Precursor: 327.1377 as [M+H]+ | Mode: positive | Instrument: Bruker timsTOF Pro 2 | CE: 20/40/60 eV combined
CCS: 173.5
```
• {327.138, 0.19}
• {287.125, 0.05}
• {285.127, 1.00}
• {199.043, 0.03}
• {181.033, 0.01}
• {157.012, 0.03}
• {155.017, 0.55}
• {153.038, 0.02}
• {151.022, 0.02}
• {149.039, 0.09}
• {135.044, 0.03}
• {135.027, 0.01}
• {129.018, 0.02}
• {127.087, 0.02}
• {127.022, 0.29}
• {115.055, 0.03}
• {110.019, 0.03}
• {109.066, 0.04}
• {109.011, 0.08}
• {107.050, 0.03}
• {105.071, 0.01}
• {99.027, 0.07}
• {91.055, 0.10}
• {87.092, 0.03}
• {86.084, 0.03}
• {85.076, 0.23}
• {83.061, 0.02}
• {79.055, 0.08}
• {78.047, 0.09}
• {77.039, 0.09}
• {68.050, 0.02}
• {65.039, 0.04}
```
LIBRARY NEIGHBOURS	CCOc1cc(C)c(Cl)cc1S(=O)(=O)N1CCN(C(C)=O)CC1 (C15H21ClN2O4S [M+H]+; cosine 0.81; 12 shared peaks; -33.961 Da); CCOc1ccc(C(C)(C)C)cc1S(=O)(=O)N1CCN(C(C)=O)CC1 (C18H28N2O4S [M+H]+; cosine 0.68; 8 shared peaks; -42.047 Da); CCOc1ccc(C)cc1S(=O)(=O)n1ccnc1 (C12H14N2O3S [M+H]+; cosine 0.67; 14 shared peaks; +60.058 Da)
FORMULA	C15H22N2O4S
FRAGMENTS	285.127 C13H21N2O3S+; 155.017 C7H7O2S+; 127.022 C6H7OS+; 109.011 C6H5S+; 91.055 C7H7+; 85.076 C4H9N2+; 78.047 C6H6+; 77.039 C6H5+
SMILES	CCOc1ccc(C)cc1S(=O)(=O)N1CCN(C(C)=O)CC1
